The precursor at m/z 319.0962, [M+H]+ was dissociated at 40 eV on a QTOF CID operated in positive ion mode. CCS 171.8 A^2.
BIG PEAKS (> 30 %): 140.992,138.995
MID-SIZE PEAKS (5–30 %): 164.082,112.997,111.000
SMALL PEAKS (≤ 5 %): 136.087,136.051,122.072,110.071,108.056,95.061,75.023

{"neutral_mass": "318.0884", "precursor_ion": "C15H16ClN4O2+", "fragments": "164.082 C8H10N3O+, 138.995 C7H4ClO+, 136.051 C6H6N3O+, 111.000 C6H4Cl+, 110.071 C5H8N3+", "formula": "C15H15ClN4O2", "rdbe": "10", "groups": "amide; lactam; benzene ring; pyrazole; aryl chloride", "smiles": "c1c(N2CCC(NC(=O)c3ccccc3Cl)C2=O)cnn1C"}
